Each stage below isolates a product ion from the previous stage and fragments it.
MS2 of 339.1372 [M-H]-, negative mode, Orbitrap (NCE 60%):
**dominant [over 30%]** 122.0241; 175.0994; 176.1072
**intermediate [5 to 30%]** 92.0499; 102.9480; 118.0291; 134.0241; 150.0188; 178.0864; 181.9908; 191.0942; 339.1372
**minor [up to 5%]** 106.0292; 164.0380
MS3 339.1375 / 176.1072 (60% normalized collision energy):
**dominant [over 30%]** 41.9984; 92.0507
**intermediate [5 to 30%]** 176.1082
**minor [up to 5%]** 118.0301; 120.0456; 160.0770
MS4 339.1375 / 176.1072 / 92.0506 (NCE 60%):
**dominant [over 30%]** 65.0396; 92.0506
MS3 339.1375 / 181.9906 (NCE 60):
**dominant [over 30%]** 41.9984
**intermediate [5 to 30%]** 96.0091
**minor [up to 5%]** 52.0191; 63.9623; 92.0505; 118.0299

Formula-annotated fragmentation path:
C16H23N2O4S-, minus C5H9NO3S gives C11H14NO-, minus C5H8O gives C6H6N-
C16H23N2O4S-, minus C9H19NO gives C7H4NO3S-
Which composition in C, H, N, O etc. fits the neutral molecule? C16H24N2O4S
Enter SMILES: CC(C)(C)C(=O)Nc1ccc(S(=O)(=O)NCC2CCCO2)cc1
